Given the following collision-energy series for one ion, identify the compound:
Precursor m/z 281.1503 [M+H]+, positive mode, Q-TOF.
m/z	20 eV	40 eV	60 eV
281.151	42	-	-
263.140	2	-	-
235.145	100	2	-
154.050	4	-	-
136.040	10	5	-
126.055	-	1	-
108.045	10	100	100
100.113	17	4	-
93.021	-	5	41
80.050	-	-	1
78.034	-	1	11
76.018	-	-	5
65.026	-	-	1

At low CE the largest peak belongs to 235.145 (C13H19N2O2+); by high CE, 108.045 (C6H6NO+) is largest.
fragments: 235.145 C13H19N2O2+; 136.040 C7H6NO2+; 108.045 C6H6NO+; 100.113 C6H14N+; 93.021 C5H3NO+; 78.034 C5H4N+
formula: C14H20N2O4
smiles: COc1ccnc(C(=O)N(C)C(CC(C)C)C(=O)O)c1
